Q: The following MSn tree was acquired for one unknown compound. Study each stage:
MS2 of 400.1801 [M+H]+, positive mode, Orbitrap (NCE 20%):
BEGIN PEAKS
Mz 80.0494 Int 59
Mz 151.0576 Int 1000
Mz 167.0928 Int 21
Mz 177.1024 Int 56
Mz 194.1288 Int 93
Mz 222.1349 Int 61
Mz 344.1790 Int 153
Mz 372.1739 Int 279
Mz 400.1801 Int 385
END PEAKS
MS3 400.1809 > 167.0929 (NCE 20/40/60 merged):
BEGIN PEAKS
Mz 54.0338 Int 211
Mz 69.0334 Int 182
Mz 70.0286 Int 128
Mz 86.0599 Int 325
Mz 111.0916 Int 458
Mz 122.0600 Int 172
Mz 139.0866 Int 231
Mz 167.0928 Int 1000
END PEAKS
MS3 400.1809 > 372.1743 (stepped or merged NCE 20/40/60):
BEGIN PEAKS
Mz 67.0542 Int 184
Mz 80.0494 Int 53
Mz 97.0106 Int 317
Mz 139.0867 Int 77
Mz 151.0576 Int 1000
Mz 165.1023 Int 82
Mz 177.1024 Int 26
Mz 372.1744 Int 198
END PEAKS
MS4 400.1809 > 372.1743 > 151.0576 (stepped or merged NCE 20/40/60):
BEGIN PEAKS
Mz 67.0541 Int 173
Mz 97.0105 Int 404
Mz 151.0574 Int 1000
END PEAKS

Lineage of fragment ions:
C20H26N5O2S+ -(C13H15NOS)-> C7H11N4O+
C20H26N5O2S+ -(N2)-> C20H26N3O2S+ -(C11H15N3O2)-> C9H11S+
{"formula": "C20H25N5O2S", "smiles": "O=C1CCCN1Cc1cn(C2CN(C(=O)C3(c4cccs4)CCCC3)C2)nn1"}
